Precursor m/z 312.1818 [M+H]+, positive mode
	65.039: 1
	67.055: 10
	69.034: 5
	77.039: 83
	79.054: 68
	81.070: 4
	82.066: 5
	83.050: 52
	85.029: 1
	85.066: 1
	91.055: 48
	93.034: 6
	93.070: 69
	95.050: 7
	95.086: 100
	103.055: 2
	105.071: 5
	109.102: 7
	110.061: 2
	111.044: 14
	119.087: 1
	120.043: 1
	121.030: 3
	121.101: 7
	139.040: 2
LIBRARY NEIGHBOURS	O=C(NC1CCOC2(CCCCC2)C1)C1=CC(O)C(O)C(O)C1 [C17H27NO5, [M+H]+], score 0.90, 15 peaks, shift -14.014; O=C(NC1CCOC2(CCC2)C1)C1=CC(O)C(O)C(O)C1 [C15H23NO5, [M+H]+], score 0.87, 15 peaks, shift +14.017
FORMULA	C16H25NO5
PRECURSOR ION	C16H26NO5+
FRAGMENTS	111.044 C6H7O2+, 95.086 C7H11+, 93.070 C7H9+, 91.055 C7H7+, 83.050 C5H7O+, 79.054 C6H7+, 77.039 C6H5+, 67.055 C5H7+
SMILES	O=C(NC1CCOC2(CCCC2)C1)C1=CC(O)C(O)C(O)C1
INSTRUMENT	Bruker timsTOF Pro 2
COLLISION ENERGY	60 eV
